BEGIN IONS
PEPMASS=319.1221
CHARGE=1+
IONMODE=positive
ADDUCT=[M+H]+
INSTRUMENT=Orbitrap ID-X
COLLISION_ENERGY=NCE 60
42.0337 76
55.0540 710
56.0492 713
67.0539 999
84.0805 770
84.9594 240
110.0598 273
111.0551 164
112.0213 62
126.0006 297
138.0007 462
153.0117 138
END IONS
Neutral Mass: 318.1150
Fragments: 138.0007 C6H4NOS+; 126.0006 C5H4NOS+; 111.0551 C5H7N2O+; 110.0598 C6H8NO+; 84.0805 C5H10N+; 67.0539 C5H7+; 56.0492 C3H6N+; 55.0540 C4H7+
Formula: C15H18N4O2S
Rdbe: 9
Smiles: Cc1ccc(OC2CCN(C(=O)Nc3cccs3)CC2)nn1
